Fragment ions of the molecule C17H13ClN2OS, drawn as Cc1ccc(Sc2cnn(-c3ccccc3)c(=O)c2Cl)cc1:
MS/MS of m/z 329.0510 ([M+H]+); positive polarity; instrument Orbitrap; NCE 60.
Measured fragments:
[(65.0386, 20) (77.0387, 17)[C6H5+] (91.0544, 19)[C7H7+] (92.0496, 38) (95.0493, 100) (105.0450, 42) (118.0654, 27) (119.0495, 22) (123.0266, 54)[C7H7S+] (135.0268, 16) (146.0606, 79) (147.0269, 16) (148.0346, 21) (250.0698, 42) (253.0210, 20)[C11H10ClN2OS+] (329.0531, 30)[C17H14ClN2OS+]]
